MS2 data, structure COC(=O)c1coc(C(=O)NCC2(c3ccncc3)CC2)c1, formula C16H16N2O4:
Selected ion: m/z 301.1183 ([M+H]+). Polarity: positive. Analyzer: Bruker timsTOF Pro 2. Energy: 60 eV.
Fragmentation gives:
-----
90.047  83,
91.055  99,
92.998  189,
93.058  101,
103.055  101,
104.050  1000,
115.055  93,
117.058  782,
118.066  439,
130.066  374,
132.081  636,
153.019  116
-----
